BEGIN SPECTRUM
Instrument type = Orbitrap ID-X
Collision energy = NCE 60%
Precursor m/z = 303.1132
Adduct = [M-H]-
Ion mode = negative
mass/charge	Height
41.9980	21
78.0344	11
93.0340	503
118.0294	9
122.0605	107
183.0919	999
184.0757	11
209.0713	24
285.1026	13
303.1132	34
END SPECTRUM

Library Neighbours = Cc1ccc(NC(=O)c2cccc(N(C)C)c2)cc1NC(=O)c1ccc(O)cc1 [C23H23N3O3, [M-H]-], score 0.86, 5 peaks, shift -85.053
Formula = C19H16N2O2
Fragments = 183.0919 C12H11N2-, 122.0605 C7H8NO-, 93.0340 C6H5O-
Smiles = O=C(Nc1ccc(Cc2ccncc2)cc1)c1ccccc1O
